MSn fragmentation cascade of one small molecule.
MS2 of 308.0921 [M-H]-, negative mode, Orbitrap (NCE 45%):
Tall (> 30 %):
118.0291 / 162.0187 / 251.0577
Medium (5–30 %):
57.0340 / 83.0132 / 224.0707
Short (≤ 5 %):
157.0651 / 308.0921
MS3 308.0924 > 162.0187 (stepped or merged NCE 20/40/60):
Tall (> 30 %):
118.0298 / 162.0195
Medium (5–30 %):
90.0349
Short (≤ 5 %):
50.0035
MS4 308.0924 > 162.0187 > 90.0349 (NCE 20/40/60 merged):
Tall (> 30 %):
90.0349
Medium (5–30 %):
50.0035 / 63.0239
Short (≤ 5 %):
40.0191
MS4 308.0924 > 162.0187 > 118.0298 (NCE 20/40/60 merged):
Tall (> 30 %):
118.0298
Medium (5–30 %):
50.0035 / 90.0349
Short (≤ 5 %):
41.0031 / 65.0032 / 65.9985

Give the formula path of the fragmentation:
C18H14NO4- -(C10H10O)-> C8H4NO3- -(CO2)-> C7H4NO-
Q: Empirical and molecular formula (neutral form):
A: C18H15NO4
Q: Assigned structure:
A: O=C(C)CC(c1ccccc1)c1c(O)c2ncccc2oc1=O
